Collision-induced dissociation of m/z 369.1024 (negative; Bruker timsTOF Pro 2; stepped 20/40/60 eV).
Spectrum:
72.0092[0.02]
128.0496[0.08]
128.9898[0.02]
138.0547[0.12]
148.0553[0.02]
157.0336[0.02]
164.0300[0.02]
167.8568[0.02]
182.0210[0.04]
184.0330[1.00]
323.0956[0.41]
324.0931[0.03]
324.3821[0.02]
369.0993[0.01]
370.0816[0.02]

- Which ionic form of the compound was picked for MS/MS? [M+HCOO]-
- Neutral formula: C16H18ClFN2O2
- Assigned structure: O=C(NC1C=CC(CO)C1)NC1CC1c1ccc(Cl)c(F)c1
